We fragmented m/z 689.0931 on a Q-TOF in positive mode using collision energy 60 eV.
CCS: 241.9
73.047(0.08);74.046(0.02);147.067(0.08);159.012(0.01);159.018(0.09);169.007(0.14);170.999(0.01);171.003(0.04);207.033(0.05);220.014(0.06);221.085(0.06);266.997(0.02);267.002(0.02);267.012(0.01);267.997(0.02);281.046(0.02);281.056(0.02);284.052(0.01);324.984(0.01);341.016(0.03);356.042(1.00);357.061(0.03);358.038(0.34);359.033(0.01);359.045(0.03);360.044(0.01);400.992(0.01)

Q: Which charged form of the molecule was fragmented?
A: [2M+Na]+
Q: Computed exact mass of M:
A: 333.0516
Q: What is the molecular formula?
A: C15H12ClN3O4
Q: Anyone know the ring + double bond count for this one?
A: 11
Q: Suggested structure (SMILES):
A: COc1cc(Cl)ccc1C(=O)NCc1noc(-c2ccco2)n1
